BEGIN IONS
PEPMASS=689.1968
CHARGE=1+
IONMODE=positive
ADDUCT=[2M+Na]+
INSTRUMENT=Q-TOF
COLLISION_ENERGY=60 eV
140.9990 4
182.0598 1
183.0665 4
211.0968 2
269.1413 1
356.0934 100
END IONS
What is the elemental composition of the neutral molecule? C17H19NO4S. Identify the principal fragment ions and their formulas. 356.0934 C17H19NNaO4S+, 140.9990 C4H6NaO2S+. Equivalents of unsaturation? 9. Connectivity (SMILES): Cc1ccc(C(=O)N(Cc2ccco2)C2CCS(=O)(=O)C2)cc1.
